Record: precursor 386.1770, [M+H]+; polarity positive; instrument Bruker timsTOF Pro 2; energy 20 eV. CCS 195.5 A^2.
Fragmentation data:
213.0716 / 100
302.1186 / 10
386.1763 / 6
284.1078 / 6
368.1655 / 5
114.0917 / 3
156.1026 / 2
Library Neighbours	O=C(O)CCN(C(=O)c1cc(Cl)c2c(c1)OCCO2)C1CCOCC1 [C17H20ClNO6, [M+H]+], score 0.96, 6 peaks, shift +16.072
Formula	C22H24FNO4
Smiles	C(CC(=O)O)N(C(=O)c1ccc(-c2ccc(C)cc2)cc1F)C1CCOCC1
